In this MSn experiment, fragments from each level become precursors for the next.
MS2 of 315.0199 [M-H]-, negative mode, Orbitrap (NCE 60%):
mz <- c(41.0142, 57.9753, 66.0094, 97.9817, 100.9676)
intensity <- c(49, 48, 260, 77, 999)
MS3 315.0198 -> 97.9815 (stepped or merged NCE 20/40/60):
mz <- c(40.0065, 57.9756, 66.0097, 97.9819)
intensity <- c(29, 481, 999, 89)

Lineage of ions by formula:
C8H10F3N4O2S2- -(C6H10F3NO2S)-> C2N3S-
Formula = C8H11F3N4O2S2
Smiles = CC(CO)CNC(=O)Nc1nnc(SC(F)(F)F)s1
